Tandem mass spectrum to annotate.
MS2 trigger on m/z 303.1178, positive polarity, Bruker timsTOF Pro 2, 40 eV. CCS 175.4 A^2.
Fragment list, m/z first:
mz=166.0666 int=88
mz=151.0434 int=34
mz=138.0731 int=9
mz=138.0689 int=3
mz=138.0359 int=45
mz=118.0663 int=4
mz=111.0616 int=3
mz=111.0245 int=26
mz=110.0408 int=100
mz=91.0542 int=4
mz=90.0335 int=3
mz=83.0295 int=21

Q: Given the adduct [M+H]+, what is the neutral mass? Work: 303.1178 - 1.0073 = 302.1105 Da.
Mass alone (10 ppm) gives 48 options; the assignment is C13H19FN2O3S, error +1.6 ppm, RDBE 5.
Annotated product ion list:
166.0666 C9H9FNO+, loss of C4H11NO2S
138.0359 C7H5FNO+, loss of C6H15NO2S
110.0408 C6H5FN+, loss of C7H15NO3S
90.0335 C6H4N+, loss of C7H16FNO3S
Final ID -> CCC(=O)Nc1ccc(F)c(S(=O)(=O)NC(C)(C)C)c1 | C13H19FN2O3S
